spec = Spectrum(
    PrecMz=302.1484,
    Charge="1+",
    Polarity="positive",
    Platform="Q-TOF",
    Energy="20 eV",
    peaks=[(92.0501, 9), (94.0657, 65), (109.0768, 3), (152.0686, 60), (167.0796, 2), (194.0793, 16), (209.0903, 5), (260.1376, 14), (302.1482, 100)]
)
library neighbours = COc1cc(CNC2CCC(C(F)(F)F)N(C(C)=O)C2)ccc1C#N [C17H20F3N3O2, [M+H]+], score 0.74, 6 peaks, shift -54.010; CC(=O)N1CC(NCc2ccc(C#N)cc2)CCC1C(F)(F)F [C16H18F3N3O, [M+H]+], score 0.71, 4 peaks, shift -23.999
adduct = [M+H]+
formula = C14H18F3N3O
fragments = 260.1376 C12H17F3N3+; 209.0903 C8H12F3N2O+; 194.0793 C8H11F3NO+; 152.0686 C6H9F3N+; 94.0657 C6H8N+
groups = amide; secondary amine; pyridine; piperidine; trifluoromethyl
name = 1-(5-{[(pyridin-3-yl)methyl]amino}-2-(trifluoromethyl)piperidin-1-yl)ethan-1-one
smiles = CC(=O)N1CC(NCc2cccnc2)CCC1C(F)(F)F
